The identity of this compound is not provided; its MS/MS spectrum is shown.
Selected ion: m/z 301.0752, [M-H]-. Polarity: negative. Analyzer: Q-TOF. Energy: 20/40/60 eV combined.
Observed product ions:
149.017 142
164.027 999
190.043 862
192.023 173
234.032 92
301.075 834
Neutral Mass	302.0822
Precursor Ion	C16H14ClN2O2-
Fragments	192.023 C10H7ClNO-; 164.027 C9H7ClN-; 149.017 C9H6Cl-
Formula	C16H15ClN2O2
Rdbe	10
Groups	amide; benzene ring; aryl chloride
Smiles	O=C(NC1CCc2cc(Cl)ccc21)c1cc(C2CC2)no1
